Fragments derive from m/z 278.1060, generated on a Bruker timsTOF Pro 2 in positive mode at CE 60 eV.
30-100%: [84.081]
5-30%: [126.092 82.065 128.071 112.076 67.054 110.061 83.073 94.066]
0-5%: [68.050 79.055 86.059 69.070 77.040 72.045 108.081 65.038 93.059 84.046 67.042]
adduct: [M+H]+
neutral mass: 277.0984
precursor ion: C11H20NO5S+
fragments: 128.071 C6H10NO2+; 126.092 C7H12NO+; 112.076 C6H10NO+; 84.081 C5H10N+; 82.065 C5H8N+
diagnostic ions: 84.081 = tetrahydropyridinium (piperidine type)
formula: C11H19NO5S
rdbe: 3
groups: carboxylic acid; amide; piperidine
smiles: CC(C)S(=O)(=O)CC(=O)N1CCCC(C(=O)O)C1
